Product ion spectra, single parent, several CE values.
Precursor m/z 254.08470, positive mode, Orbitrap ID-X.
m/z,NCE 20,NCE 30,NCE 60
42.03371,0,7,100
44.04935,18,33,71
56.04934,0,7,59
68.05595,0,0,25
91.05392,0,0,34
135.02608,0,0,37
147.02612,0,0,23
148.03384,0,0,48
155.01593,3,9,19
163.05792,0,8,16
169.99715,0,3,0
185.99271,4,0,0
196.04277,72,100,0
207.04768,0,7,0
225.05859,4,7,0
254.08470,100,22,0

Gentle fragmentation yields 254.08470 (C12H16NO3S+) as the main ion, while stronger fragmentation makes 42.03371 (C2H4N+) the main ion.
Adduct	[M+H]+
Fragments	196.04277 C9H10NO2S+, 163.05792 C10H11S+, 155.01593 C7H7O2S+, 148.03384 C9H8S+, 147.02612 C9H7S+, 135.02608 C8H7S+, 91.05392 C7H7+, 56.04934 C3H6N+
Formula	C12H15NO3S
Smiles	O=C(O)c1cc2c(s1)CCOC21CCNCC1
